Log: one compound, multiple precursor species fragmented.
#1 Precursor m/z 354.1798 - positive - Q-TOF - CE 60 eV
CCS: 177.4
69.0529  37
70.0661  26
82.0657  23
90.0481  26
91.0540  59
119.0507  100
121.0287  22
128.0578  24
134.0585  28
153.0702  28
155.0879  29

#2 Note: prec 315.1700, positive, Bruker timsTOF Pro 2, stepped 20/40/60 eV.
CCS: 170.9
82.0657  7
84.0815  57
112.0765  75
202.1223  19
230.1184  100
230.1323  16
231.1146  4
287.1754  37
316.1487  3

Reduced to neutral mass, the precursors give 331.1906 from 354.1798 as [M+Na]+; 331.1893 from 315.1700 as [M+H-NH3]+.
Identify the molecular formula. C18H25N3O3. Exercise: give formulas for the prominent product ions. from the [M+Na]+ precursor, 134.0585 C6H9NNaO+; 119.0507 C8H7O+; 91.0540 C7H7+; 90.0481 C7H6+; 70.0661 C4H8N+. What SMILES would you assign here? CC(C)(NC(=O)C1CCCN(C(=O)Cc2ccccc2)C1)C(N)=O.
